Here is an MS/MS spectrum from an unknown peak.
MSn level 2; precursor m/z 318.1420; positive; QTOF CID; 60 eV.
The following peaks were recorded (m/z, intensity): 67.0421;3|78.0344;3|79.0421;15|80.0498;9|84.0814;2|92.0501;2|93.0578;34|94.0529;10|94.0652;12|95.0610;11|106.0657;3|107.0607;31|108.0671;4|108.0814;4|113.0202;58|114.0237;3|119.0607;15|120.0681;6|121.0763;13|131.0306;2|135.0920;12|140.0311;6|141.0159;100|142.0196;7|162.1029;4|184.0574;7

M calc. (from [M+H]+): 318.1420 - 1.0073 = 317.1347 Da
Elemental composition C17H17F2N3O (+2.4 ppm, RDBE 10), picked from 38 formulas within 10 ppm.
Explained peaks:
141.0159 C7H3F2O+, loss of C10H15N3
135.0920 C8H11N2+, loss of C9H7F2NO
121.0763 C7H9N2+, loss of C10H9F2NO
119.0607 C7H7N2+, loss of C10H11F2NO
113.0202 C6H3F2+, loss of C11H15N3O
107.0607 C6H7N2+, loss of C11H11F2NO
94.0652 C6H8N+, loss of C11H10F2N2O
93.0578 C6H7N+, loss of C11H11F2N2O
79.0421 C5H5N+, loss of C12H13F2N2O
ID: CC1CN(c2ccncc2)CCN1C(=O)c1cc(F)cc(F)c1  FORMULA: C17H17F2N3O
